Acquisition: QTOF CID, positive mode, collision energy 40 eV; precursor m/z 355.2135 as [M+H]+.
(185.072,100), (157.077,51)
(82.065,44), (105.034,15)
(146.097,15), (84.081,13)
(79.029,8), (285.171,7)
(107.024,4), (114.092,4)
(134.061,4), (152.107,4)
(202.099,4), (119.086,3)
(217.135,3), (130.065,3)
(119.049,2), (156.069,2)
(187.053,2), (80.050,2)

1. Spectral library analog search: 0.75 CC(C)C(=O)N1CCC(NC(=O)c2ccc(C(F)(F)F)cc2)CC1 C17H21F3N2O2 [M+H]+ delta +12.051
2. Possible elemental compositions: C17H27FN4O3 (-1.4 ppm), C20H26N4O2 (+1.8 ppm), C20H34OS2 (+3.2 ppm), C15H26F4N4O (+5.5 ppm), C10H30N10S2 (-9.6 ppm); 41 CHNOPSFCl formulas within 10 ppm
3. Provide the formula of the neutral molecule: C20H26N4O2
4. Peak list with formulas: 185.072 C11H9N2O+; 157.077 C10H9N2+; 146.097 C10H12N+; 105.034 C7H5O+; 82.065 C5H8N+
5. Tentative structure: CC(C)C(=O)N1CCC(NC(=O)c2ccc(Cn3cccn3)cc2)CC1
6. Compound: N-[1-(2-methylpropanoyl)piperidin-4-yl]-4-[(1H-pyrazol-1-yl)methyl]benzamide
